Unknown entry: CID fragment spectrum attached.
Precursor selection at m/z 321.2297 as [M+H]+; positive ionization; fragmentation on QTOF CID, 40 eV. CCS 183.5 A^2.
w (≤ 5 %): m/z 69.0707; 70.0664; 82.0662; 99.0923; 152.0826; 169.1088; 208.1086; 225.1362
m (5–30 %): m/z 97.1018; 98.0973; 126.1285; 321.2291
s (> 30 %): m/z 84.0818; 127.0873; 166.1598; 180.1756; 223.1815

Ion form [M+H]+; neutral M computed as 321.2297 - 1.0073 = 320.2224.
12 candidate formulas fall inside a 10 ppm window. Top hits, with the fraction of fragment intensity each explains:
C14H29FN4O3 +0.2 ppm, 55%
C17H28N4O2 +3.7 ppm, 86%
C10H25FN10O +8.6 ppm, 58%
The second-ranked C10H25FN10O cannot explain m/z 166.1598, whereas C17H28N4O2 assigns it as C11H20N+.
The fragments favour C17H28N4O2 (+3.7 ppm; RDBE 6).
Assign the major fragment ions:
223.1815 C13H23N2O+, loss of C4H6N2O
180.1756 C12H22N+, loss of C5H7N3O2
166.1598 C11H20N+, loss of C6H9N3O2
127.0873 C6H11N2O+, loss of C11H18N2O
126.1285 C8H16N+, loss of C9H13N3O2
98.0973 C6H12N+, loss of C11H17N3O2
97.1018 C7H13+, loss of C10H16N4O2
84.0818 C5H10N+, loss of C12H19N3O2
70.0664 C4H8N+, loss of C13H21N3O2; pyrrolinium (proline/pyrrolidine immonium)
Bond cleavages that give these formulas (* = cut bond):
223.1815 *C(=O)NCC1CCCN1CC1CCCCC1
180.1756 *CC1CCCN1CC1CCCCC1
166.1598 *C1CCCN1CC1CCCCC1
127.0873 *C(=O)NCC1CCCN1*
It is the C17H28N4O2 compound drawn as CCc1nc(C(=O)NCC2CCCN2CC2CCCCC2)no1.
